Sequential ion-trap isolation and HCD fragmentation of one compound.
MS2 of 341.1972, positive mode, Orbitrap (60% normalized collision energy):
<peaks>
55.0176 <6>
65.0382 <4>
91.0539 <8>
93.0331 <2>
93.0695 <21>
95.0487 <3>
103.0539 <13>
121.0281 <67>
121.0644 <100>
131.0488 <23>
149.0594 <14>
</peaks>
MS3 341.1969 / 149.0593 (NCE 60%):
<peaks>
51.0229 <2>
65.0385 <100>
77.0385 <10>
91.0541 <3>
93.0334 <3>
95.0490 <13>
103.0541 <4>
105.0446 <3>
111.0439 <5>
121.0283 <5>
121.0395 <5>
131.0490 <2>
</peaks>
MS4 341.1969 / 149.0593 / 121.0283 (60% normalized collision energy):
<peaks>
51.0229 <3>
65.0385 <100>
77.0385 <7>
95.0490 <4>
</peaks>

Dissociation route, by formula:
C19H25N4O2+, minus C10H16N4 gives C9H9O2+, minus C2H4 gives C7H5O2+
{"adduct": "[M+H]+", "formula": "C19H24N4O2", "name": "4-(5-CYCLOPROPYL-4H-1,2,4-TRIAZOL-3-YL)-1-(2-ETHOXYBENZOYL)PIPERIDINE", "smiles": "C1(c2nc(C3CC3)n[nH]2)CCN(C(=O)c2ccccc2OCC)CC1"}
